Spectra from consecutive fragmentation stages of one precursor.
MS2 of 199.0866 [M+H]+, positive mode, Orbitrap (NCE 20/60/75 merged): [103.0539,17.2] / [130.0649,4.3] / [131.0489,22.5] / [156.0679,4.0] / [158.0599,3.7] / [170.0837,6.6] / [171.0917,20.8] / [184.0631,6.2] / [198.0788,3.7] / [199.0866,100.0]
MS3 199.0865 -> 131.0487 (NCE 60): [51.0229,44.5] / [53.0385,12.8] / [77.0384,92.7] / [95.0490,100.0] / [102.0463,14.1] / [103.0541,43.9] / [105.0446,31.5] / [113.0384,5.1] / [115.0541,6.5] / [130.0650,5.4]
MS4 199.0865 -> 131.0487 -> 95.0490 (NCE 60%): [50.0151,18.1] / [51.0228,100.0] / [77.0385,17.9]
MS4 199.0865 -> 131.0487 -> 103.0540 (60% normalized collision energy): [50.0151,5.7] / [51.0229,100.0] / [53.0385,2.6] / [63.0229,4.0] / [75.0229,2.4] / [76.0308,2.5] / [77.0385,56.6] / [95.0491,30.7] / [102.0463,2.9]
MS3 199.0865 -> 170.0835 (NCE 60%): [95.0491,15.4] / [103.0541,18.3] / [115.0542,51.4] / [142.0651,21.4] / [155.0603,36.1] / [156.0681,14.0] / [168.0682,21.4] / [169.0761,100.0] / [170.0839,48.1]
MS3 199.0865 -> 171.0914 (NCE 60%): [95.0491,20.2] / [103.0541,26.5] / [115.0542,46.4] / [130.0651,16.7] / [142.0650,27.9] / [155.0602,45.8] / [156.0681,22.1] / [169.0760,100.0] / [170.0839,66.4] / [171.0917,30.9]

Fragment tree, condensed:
C12H11N2O+ -(CHO)-> C11H10N2+
C12H11N2O+ -(CO)-> C11H11N2+
formula: C12H10N2O
class: Alkaloids and derivatives / Harmala alkaloids
name: Harmol
smiles: Cc1[nH]ccc2c1[nH]c1cc(=O)ccc12
reported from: Peganum harmala, Passiflora incarnata and others
